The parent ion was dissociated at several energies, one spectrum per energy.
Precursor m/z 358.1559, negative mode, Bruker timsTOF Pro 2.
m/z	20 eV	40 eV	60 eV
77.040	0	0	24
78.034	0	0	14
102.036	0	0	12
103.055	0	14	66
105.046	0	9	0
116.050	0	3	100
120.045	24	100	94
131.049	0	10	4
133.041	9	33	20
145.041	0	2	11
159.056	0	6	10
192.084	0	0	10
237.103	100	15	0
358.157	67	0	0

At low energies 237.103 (C15H13N2O-) dominates the spectrum; 116.050 (C8H6N-) does so at high energies.
{"adduct": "[M-H]-", "fragments": "237.103 C15H13N2O-, 159.056 C9H7N2O-, 145.041 C8H5N2O-, 133.041 C7H5N2O-, 131.049 C9H7O-, 120.045 C7H6NO-, 116.050 C8H6N-, 103.055 C8H7-", "formula": "C22H21N3O2", "smiles": "O=C(NC(Cc1ccccc1)C(=O)NCc1ccccn1)c1ccccc1"}
